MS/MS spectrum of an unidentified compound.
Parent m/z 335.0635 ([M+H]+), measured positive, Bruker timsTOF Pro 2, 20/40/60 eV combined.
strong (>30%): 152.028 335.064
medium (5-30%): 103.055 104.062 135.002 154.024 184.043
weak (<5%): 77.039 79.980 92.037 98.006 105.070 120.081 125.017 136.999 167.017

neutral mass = 334.0558
precursor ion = C14H15N4O2S2+
fragments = 184.043 C8H10NO2S+, 152.028 C6H6N3S+, 135.002 C6H3N2S+, 104.062 C8H8+, 103.055 C8H7+
diagnostic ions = 77.039 = phenyl
formula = C14H14N4O2S2
rdbe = 10
groups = aniline nitrogen; sulfonamide; benzene ring; thiophene; pyrimidine
smiles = CC(Nc1ncnc2ccsc12)c1cccc(S(N)(=O)=O)c1
